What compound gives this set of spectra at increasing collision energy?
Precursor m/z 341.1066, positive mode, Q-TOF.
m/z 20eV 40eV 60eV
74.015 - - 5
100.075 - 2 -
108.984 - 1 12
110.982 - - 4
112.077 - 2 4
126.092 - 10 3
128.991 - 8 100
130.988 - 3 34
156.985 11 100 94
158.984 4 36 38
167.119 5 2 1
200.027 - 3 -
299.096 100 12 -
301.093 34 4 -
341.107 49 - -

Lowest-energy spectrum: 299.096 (C14H17ClFN2O2+) on top. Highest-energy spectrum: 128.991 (C6H3ClF+) on top.
Q: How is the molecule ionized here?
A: [M+H]+
Q: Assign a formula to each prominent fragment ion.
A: 299.096 C14H17ClFN2O2+, 156.985 C7H3ClFO+, 128.991 C6H3ClF+, 126.092 C7H12NO+, 108.984 C6H2Cl+
Q: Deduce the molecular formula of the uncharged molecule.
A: C16H18ClFN2O3
Q: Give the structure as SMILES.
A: CC(=O)N1CCOC2CCN(C(=O)c3cccc(F)c3Cl)CC21
